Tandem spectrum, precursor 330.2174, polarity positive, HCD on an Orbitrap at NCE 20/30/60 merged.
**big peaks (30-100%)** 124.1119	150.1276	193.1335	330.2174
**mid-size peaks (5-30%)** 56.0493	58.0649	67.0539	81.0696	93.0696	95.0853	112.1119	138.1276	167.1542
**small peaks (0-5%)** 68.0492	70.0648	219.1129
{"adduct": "[M+H]+", "formula": "C19H27N3O2", "smiles": "CCOc1ccc(NC(=O)N2CC(N3CC4CCCC4C3)C2)cc1"}
